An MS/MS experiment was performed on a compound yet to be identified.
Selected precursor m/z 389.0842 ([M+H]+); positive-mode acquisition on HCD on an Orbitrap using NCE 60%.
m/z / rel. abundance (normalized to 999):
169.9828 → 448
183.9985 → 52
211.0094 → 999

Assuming [M+H]+, what neutral mass results? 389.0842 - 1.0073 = 388.0769 Da.
Of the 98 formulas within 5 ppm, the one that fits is C18H17ClN4O2S (+2.2 ppm, RDBE 12).
How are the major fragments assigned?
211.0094 C9H8ClN2S+, loss of C9H10N2O2
169.9828 C7H5ClNS+, loss of C11H13N3O2
Suggested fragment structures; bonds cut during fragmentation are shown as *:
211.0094 *CN(C)c1nc2c(Cl)cccc2s1
169.9828 *c1nc2c(Cl)cccc2s1
In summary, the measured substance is CC(=O)Nc1ccc(NC(=O)CN(C)c2nc3c(Cl)cccc3s2)cc1, of composition C18H17ClN4O2S.
